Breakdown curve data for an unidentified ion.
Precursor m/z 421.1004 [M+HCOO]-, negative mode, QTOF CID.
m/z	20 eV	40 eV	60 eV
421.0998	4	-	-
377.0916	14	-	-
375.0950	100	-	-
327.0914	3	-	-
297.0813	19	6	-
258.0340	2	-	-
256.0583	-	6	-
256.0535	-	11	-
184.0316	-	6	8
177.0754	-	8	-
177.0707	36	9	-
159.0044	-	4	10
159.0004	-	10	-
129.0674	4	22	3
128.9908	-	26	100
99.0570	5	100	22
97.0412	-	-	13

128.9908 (C6H3ClF-) becomes the base peak at high energy, while 375.0950 (C16H21ClFN2O3S-) holds that role at low energy.
1. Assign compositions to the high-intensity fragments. 375.0950 C16H21ClFN2O3S-, 297.0813 C14H15ClFN2O2-, 129.0674 C5H9N2O2-, 128.9908 C6H3ClF-, 99.0570 C4H7N2O-, 97.0412 C4H5N2O-
2. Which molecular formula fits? C16H22ClFN2O3S
3. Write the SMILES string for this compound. CSCC(CCO)NC(=O)NC1CCOC1c1ccc(Cl)c(F)c1
